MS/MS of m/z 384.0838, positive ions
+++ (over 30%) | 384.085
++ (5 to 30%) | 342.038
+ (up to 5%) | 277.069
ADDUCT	[M+H]+
FORMULA	C19H17N3O2S2
GROUPS	sulfone; aniline nitrogen; benzene ring; pyridine; thiazole
SMILES	CC(C)S(=O)(=O)c1ccc2nccc(Nc3ccc4scnc4c3)c2c1
INSTRUMENT	Orbitrap ID-X
COLLISION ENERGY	20% (normalized)
